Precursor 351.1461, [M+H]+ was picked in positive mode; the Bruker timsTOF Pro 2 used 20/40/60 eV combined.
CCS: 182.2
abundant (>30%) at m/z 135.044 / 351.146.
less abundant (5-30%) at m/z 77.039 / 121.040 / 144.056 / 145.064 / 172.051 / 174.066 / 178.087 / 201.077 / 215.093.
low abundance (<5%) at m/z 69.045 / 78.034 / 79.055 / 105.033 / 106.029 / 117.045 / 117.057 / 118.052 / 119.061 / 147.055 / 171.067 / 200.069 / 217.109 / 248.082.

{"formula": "C19H18N4O3", "rdbe": "13", "name": "N-[(1,3-dioxaindan-5-yl)methyl]-N-ethyl-6-(1H-pyrazol-1-yl)pyridine-3-carboxamide", "smiles": "CCN(Cc1ccc2c(c1)OCO2)C(=O)c1ccc(-n2cccn2)nc1"}
